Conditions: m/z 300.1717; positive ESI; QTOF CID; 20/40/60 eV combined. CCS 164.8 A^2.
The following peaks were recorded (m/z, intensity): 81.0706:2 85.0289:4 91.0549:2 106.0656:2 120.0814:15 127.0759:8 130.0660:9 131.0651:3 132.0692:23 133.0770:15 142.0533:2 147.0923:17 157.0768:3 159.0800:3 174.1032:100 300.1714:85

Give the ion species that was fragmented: [M+H]+. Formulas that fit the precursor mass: C15H26NO3P (-2.0 ppm), C17H21N3O2 (+3.5 ppm), C9H26ClN7S (-4.9 ppm); 22 CHNOPSFCl formulas within 10 ppm. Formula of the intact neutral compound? C17H21N3O2. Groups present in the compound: amide, benzene ring, pyrazole. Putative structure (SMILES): Cc1ccccc1-n1nccc1NC(=O)CCC1CCCO1.
